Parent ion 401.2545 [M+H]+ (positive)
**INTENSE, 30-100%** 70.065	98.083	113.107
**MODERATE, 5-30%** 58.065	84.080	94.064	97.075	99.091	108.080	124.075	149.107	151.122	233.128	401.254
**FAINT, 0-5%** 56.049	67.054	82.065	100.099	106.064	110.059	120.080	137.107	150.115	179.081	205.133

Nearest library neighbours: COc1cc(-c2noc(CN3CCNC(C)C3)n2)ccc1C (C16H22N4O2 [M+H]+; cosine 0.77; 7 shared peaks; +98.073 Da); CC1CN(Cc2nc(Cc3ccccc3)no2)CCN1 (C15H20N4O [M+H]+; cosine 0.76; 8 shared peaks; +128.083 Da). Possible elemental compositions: C12H30F2N10O3 (+0.5 ppm), C22H32N4O3 (-0.5 ppm), C19H36ClF3N2O (+1.0 ppm); 27 CHNOPSFCl formulas within 5 ppm. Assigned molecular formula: C22H32N4O3. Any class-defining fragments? 84.080 = tetrahydropyridinium (piperidine type). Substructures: amide; tertiary amine; piperidine; piperazine; alkyne. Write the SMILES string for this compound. CN1CCN(CC#CCOC2CCN(C(=O)c3noc4c3CCCC4)CC2)CC1. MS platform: Orbitrap ID-X. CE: NCE 45%.
